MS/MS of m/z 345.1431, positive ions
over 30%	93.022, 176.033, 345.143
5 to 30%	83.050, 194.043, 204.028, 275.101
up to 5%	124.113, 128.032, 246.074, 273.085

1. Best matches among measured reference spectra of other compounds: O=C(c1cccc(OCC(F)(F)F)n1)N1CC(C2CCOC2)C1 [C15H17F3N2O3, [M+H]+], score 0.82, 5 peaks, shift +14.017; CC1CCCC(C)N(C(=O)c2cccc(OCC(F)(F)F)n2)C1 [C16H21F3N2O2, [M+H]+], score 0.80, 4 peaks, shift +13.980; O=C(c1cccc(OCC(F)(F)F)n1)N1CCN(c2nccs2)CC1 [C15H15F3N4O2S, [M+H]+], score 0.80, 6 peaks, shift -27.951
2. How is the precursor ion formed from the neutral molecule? [M+H]+
3. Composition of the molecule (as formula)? C16H19F3N2O3
4. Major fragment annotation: 275.101 C12H14F3N2O2+; 204.028 C8H5F3NO2+; 176.033 C7H5F3NO+
5. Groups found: amide, pyridine, trifluoromethyl
6. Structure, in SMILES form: O=C(c1cccc(OCC(F)(F)F)n1)N(CC1CCOC1)C1CC1
7. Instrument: Bruker timsTOF Pro 2
8. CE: stepped 20/40/60 eV
9. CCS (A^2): 170.4
